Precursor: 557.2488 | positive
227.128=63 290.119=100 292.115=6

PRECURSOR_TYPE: [2M+Na]+
Neutral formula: C14H21NO2S
Instrument: Bruker timsTOF Pro 2
Collision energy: 40 eV
Collision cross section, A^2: 225.7
